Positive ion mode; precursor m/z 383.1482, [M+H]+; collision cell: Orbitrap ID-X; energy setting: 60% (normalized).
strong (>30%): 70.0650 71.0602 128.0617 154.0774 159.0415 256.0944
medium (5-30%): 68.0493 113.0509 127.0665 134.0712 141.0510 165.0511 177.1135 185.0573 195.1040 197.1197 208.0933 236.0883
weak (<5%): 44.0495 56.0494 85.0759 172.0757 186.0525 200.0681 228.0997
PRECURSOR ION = C18H19F4N4O+
FRAGMENTS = 256.0944 C13H13F3NO+, 159.0415 C8H6F3+, 154.0774 C7H9FN3+, 128.0617 C5H7FN3+, 70.0650 C4H8N+
FORMULA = C18H18F4N4O
RDBE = 10
SMILES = Cc1ncnc(N2CCN(C(=O)Cc3cccc(C(F)(F)F)c3)CC2)c1F
